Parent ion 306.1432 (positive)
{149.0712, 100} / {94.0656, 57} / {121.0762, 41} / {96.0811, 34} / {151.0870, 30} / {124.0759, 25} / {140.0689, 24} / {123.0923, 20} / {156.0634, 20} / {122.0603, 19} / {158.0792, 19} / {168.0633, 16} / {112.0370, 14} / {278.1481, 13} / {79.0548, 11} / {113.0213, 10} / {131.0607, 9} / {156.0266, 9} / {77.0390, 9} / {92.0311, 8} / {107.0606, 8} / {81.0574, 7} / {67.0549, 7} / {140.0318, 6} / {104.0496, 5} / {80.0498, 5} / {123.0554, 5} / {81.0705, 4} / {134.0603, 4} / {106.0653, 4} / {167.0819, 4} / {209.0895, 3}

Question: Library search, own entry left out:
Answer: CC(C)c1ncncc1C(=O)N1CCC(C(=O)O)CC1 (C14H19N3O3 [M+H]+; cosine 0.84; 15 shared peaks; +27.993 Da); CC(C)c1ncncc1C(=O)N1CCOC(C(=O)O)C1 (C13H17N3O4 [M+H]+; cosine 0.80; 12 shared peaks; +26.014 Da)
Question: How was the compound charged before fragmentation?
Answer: [M+H]+
Question: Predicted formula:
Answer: C13H18F3N3O2
Question: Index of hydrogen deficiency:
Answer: 5
Question: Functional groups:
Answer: amide; alcohol; pyrimidine; trifluoromethyl
Question: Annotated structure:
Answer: CCN(CC(O)C(F)(F)F)C(=O)c1cncnc1C(C)C
Question: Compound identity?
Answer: N-ethyl-4-(propan-2-yl)-N-(3,3,3-trifluoro-2-hydroxypropyl)pyrimidine-5-carboxamide
Question: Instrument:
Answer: Bruker timsTOF Pro 2
Question: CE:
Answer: 40 eV
Question: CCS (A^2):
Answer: 166.7
